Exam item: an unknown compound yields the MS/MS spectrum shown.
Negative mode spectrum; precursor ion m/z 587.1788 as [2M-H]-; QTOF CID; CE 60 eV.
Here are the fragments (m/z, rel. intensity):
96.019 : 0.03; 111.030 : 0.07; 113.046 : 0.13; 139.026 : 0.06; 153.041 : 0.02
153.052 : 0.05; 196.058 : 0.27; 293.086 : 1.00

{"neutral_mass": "294.0928", "fragments": "293.086 C13H11F2N4O2-, 196.058 C10H8F2NO-, 153.052 C9H7F2-, 139.026 C4H3N4O2-, 113.046 C3H5N4O-, 111.030 C3H3N4O-, 96.019 C3H2N3O-", "formula": "C13H12F2N4O2", "rdbe": "9", "smiles": "O=C(NCc1n[nH]c(=O)[nH]1)C1CC1c1ccc(F)c(F)c1"}
